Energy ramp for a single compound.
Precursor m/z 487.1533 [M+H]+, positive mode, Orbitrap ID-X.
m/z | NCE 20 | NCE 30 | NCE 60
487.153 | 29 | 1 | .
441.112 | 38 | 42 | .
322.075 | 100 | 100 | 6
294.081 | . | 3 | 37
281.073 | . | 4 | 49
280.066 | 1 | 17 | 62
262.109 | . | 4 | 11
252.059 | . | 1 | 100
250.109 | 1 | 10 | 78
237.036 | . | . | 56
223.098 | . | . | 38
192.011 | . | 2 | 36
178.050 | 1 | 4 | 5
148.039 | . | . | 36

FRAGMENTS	441.112 C23H17N6O2S+; 322.075 C16H12N5OS+; 294.081 C15H12N5S+; 280.066 C14H10N5S+; 250.109 C14H12N5+; 192.011 C9H6NO2S+; 148.039 C8H6NO2+
FORMULA	C25H22N6O3S
SMILES	CCOC(=O)c1ccccc1NC(=O)CSc1nnc2c3cc(-c4ccc(C)cc4)nn3ccn12
